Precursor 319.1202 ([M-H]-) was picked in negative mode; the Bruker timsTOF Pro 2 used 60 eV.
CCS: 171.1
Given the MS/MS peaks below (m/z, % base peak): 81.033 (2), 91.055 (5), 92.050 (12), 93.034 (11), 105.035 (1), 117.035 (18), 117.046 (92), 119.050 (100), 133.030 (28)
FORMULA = C18H16N4O2
SMILES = c1cccc(-n2cnnc2CNC(=O)C2COc3ccccc32)c1
